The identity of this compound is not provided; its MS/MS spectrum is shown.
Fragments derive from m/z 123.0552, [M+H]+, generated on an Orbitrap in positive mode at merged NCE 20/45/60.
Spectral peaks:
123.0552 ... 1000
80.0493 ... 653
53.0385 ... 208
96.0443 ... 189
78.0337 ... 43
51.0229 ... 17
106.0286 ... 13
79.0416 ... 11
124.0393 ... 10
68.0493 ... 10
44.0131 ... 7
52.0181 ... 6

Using [M+H]+, the arithmetic 123.0552 - 1.0073 gives 122.0479 Da for M.
Formula: C6H6N2O | error -0.7 ppm | RDBE 5 | only hit within 5 ppm
Fragment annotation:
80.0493 C5H6N+, loss of isocyanic acid (CHNO)
78.0337 C5H4N+, loss of formamide (or NH3 + CO) (CH3NO)
Candidate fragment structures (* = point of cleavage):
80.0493 *c1cccnc1
78.0337 *c1cccnc1
This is nicotinamide (C6H6N2O): O=C(N)c1cccnc1
Which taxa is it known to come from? Homo sapiens, Crocus sativus, among others
